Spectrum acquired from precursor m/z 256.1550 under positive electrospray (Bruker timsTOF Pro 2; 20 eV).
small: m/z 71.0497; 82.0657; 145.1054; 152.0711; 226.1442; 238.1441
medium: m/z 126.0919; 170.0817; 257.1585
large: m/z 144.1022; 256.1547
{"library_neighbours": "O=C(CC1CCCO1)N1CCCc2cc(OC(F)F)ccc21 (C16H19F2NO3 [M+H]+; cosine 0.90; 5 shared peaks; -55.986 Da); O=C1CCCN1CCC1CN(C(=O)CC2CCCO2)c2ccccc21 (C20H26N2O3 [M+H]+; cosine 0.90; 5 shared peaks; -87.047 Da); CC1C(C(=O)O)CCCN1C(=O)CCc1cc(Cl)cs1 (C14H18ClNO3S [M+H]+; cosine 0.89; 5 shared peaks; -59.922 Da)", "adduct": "[M+H]+", "neutral_mass": "255.1471", "formula": "C13H21NO4", "fragments": "170.0817 C8H12NO3+; 144.1022 C7H14NO2+; 126.0919 C7H12NO+", "smiles": "O=C(O)CC1CCN(C(=O)CC2CCCO2)CC1"}
